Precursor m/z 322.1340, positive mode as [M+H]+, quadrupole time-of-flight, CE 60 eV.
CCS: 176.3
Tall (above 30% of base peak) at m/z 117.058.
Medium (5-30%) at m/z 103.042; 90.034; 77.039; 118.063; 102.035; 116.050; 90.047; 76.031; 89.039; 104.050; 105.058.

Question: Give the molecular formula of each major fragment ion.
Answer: 77.039 C6H5+; 76.031 C6H4+
Question: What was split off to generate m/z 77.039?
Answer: C8H15N5O2S
Question: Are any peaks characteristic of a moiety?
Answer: 77.039 = phenyl
Question: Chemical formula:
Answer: C14H19N5O2S
Question: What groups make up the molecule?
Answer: sulfonamide, benzene ring
Question: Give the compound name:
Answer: N-ethyl-3-(1-methyl-1H-1,2,3,4-tetrazol-5-yl)-N-(2-methylprop-2-en-1-yl)benzene-1-sulfonamide
Question: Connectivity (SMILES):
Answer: C=C(C)CN(CC)S(=O)(=O)c1cccc(-c2nnnn2C)c1
